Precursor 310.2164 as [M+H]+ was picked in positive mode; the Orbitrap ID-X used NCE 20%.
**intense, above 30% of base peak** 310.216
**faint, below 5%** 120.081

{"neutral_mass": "309.2093", "candidate_formulas": "C21H27NO (-0.5 ppm), C13H29ClFN5 (-1.4 ppm), C16H27F4N (+3.8 ppm); 7 CHNOPSFCl formulas within 5 ppm", "formula": "C21H27NO", "name": "1,3,4,5-tetramethyl-2,6-diphenylpiperidin-4-ol", "smiles": "CC1C(c2ccccc2)N(C)C(c2ccccc2)C(C)C1(C)O"}
